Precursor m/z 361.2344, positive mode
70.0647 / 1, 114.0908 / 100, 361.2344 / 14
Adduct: [M+H]+
Formula: C18H28N6O2
Fragments: 114.0908 C6H12NO+
Groups: amide, tertiary amine, morpholine, pyrazole
Smiles: Cn1cc(C(=O)Nc2cnn(CCN3CCOCC3)c2)c(C(C)(C)C)n1
Instrument: Orbitrap ID-X
Collision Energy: 30% (normalized)
